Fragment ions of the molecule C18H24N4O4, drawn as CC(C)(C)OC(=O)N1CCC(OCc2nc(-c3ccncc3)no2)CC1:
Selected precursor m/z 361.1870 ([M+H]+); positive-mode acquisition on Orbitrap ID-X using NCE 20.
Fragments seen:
84.0806:24[C5H10N+] 110.0600:2[C6H8NO+] 128.0704:4[C6H10NO2+] 178.0614:12[C8H8N3O2+] 261.1352:85[C13H17N4O2+] 287.1150:7[C14H15N4O3+] 305.1254:100[C14H17N4O4+]
